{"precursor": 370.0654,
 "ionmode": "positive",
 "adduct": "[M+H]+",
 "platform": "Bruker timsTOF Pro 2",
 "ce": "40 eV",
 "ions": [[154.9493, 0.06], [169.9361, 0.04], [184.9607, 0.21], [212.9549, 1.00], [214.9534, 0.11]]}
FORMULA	C16H20BrNO4
SMILES	COc1ccc(Br)c(C(=O)N2CCCC(CCC(=O)O)C2)c1
NAME	3-[1-(2-bromo-5-methoxybenzoyl)piperidin-3-yl]propanoic acid
